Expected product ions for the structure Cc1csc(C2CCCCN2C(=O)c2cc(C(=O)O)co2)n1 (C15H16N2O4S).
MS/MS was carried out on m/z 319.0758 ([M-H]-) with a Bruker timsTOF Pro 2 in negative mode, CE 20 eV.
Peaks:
strong (>30%): 275.087
medium (5-30%): 176.071 188.072 241.098 319.077
weak (<5%): 98.007 163.063 247.091
CCS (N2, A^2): 187.2
